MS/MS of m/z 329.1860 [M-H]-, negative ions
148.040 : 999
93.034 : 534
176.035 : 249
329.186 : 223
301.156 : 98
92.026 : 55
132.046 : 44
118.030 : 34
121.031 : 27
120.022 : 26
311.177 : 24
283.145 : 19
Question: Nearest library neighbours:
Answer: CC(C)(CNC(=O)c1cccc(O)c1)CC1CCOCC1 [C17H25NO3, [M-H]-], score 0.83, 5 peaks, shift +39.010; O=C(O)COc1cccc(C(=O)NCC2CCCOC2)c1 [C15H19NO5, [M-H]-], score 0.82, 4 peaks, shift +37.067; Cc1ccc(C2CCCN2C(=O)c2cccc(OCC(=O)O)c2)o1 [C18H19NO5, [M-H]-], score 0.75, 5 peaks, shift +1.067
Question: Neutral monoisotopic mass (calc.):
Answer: 330.1943
Question: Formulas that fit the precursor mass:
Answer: C19H29ClF2 (+2.1 ppm), C19H26N2O3 (-3.2 ppm), C15H22N8O (+4.9 ppm), C16H27FN2O4 (-6.7 ppm); 26 CHNOPSFCl formulas within 10 ppm
Question: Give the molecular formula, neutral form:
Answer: C19H26N2O3
Question: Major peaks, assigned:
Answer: 301.156 C17H21N2O3-; 176.035 C9H6NO3-; 148.040 C8H6NO2-; 93.034 C6H5O-; 92.026 C6H4O-
Question: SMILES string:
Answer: O=C(NCC(=O)N1CCCC(C2CCC2)CC1)c1ccc(O)cc1
Question: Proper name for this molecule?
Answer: N-[2-(4-cyclobutylazepan-1-yl)-2-oxoethyl]-4-hydroxybenzamide
Question: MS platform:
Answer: Bruker timsTOF Pro 2
Question: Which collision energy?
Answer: 40 eV
Question: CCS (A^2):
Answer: 180.7
